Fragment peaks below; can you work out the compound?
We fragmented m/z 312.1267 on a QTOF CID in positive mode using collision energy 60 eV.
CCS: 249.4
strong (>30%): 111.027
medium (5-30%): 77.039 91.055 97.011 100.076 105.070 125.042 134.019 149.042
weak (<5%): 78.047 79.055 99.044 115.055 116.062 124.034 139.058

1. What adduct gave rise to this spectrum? [M+H]+
2. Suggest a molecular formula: C15H21NO4S
3. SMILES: Cc1ccc(CCCC(=O)NC2(C(=O)O)CCOCC2)s1
